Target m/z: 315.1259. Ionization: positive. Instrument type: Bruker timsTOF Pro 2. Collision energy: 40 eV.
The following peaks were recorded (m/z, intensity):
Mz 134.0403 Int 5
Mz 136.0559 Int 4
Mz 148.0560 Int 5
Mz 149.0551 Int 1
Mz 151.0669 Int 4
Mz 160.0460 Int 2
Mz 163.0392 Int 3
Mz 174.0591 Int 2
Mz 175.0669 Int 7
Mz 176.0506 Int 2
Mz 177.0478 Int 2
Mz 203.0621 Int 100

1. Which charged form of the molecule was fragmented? [M+H]+
2. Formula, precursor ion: C16H16FN4O2+
3. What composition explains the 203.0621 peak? C11H8FN2O+
4. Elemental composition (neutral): C16H15FN4O2
5. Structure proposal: Cc1cnc(CNC(=O)c2cnn(-c3ccc(F)cc3)c2C)o1
